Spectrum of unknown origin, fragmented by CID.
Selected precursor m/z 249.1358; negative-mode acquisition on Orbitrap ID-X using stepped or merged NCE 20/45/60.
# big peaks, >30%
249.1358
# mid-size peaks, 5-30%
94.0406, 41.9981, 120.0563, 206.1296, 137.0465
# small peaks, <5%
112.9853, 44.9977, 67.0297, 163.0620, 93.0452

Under [M-H]-, neutral M equals 249.1358 + 1.0073 = 250.1431 Da.
4 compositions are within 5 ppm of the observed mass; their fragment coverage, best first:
C12H18N4O2 +0.4 ppm, 94%
C9H19FN4O3 -4.2 ppm, 22%
C12H26OS2 +2.3 ppm, 12%
m/z 206.1296 -> C11H16N3O- (from C12H18N4O2); no match within C9H19FN4O3.
Highest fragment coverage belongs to C12H18N4O2, which deviates by +0.4 ppm and has RDBE 6.
With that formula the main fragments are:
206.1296 C11H16N3O-, loss of isocyanic acid (CHNO)
137.0465 C5H5N4O-, loss of C7H12O
120.0563 C6H6N3-, loss of C6H11NO2
94.0406 C4H4N3-, loss of C8H13NO2
41.9981 CNO-, loss of C11H17N3O; cyanate
Substructures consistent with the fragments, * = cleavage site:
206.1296 *c1ccc(NC(C)C2CCOCC2)nn1
137.0465 *Nc1ccc(C(N)=O)nn1
120.0563 *c1ccc(NC(*)C)nn1
94.0406 *Nc1ccc(*)nn1
Final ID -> CC(Nc1ccc(C(N)=O)nn1)C1CCOCC1 | C12H18N4O2
